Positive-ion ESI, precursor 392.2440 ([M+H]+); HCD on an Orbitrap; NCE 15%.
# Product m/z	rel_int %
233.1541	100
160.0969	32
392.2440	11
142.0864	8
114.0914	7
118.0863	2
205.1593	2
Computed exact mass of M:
391.2359
Formula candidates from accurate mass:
C19H34FNO6 (-0.7 ppm), C22H33NO5 (+2.2 ppm), C20H35F2NO2S (+2.7 ppm); 17 CHNOPSFCl formulas within 5 ppm
Formula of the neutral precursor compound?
C22H33NO5
What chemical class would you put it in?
Organoheterocyclic compounds > Naphthofurans
Detected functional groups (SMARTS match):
ester, lactone, amide
Tentative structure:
CC(=O)NC(C(=O)OC1CCC(C)(C)C2CCC3=C(COC3=O)C12C)C(C)C
Which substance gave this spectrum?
Purpuride
Natural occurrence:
Penicillium purpurogenum
